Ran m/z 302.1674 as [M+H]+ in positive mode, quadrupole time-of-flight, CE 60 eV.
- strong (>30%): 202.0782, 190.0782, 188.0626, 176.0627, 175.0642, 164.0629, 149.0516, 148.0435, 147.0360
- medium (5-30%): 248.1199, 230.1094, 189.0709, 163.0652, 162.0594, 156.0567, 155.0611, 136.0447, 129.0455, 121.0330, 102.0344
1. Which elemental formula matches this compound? C17H20FN3O
2. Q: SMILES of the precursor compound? c1ccc2c(N3CCCC(OCC4CC4)C3)ncnc2c1F
3. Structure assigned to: 4-[3-(cyclopropylmethoxy)piperidin-1-yl]-8-fluoroquinazoline
